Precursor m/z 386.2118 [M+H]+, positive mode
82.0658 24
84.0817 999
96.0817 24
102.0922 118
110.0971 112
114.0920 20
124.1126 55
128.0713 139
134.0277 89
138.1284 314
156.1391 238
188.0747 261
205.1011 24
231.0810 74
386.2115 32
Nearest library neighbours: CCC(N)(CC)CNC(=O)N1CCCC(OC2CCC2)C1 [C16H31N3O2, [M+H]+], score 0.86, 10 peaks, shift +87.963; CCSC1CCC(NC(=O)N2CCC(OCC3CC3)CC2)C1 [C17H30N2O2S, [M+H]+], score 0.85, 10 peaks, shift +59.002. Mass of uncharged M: 385.2035. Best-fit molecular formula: C18H31N3O4S. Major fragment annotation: 188.0747 C8H14NO2S+; 156.1391 C9H18NO+; 138.1284 C9H16N+; 134.0277 C4H8NO2S+; 128.0713 C6H10NO2+; 110.0971 C7H12N+; 102.0922 C5H12NO+; 84.0817 C5H10N+. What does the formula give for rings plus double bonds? 5. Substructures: sulfonamide; urea; piperidine. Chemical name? 3-cyclobutoxy-N-[(3R)-1-(cyclopropanesulfonyl)piperidin-3-yl]piperidine-1-carboxamide. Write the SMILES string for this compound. O=C(NC1CCCN(S(=O)(=O)C2CC2)C1)N1CCCC(OC2CCC2)C1. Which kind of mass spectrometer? Bruker timsTOF Pro 2. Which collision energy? 40 eV. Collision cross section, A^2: 188.3.
